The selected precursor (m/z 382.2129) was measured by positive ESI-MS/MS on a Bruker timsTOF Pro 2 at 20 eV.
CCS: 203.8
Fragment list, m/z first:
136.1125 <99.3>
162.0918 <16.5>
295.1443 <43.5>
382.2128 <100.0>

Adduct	[M+H]+
Neutral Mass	381.2052
Formula	C22H27N3O3
Precursor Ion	C22H28N3O3+
Fragments	295.1443 C18H19N2O2+, 162.0918 C10H12NO+, 136.1125 C9H14N+
Neutral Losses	C4H9NO (morpholine) to 295.1443
Groups	amide, benzene ring, morpholine
Smiles	Cc1c(NC(=O)c2cc(C)n(C3CC3)c2C)cccc1C(=O)N1CCOCC1
